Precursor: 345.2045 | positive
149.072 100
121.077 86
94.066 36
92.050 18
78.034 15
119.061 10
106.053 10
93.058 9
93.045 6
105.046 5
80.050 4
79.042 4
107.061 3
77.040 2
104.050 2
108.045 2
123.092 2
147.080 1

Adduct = [M+H]+
Neutral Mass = 344.1961
Candidate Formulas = C17H24N6O2 (+3.3 ppm), C13H29FN2O7 (+3.9 ppm), C14H30F2N2O3S (+7.9 ppm), C22H24N4 (-8.3 ppm), C10H29FN8S2 (+9.2 ppm); 37 CHNOPSFCl formulas within 10 ppm
Formula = C17H24N6O2
Smiles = C1(O)CC(c2nncn2C)CC1CNC(=O)c1cnccc1N(C)C
Instrument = Bruker timsTOF Pro 2
Collision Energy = 60 eV
Ccs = 177.3
